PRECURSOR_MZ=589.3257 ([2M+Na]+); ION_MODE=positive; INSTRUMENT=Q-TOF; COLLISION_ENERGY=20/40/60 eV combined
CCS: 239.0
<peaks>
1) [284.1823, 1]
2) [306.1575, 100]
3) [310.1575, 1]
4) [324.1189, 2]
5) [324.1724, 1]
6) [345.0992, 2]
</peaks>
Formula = C17H21N3O
Fragments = 306.1575 C17H21N3NaO+
